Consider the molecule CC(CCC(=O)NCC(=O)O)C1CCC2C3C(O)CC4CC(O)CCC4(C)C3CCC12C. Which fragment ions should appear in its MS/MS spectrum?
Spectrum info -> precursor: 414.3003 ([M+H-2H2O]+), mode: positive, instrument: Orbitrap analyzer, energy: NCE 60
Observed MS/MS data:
67.0540  21 / 76.0391  33 / 81.0697  30 / 91.0540  25 / 93.0696  33 / 95.0853  31 / 105.0697  33 / 107.0853  44 / 109.1009  22 / 119.0854  100 /
121.1009  21 / 133.1010  31
